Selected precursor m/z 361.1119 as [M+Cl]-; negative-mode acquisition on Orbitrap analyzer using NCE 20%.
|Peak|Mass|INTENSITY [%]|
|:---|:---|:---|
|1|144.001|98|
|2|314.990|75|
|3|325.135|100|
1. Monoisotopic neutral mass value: 326.1431
2. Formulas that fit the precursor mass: C19H19FN2O2 (-1.7 ppm), C22H18N2O (+1.8 ppm), C10H21F2N6O2P (-2.0 ppm); 23 CHNOPSFCl formulas within 5 ppm
3. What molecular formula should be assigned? C19H19FN2O2
4. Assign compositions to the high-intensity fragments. 325.135 C19H18FN2O2-
5. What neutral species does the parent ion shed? ClH (hydrogen chloride) to 325.135
6. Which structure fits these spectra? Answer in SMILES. O=C(Nc1ccc(CC(=O)N2CCCC2)cc1)c1cccc(F)c1
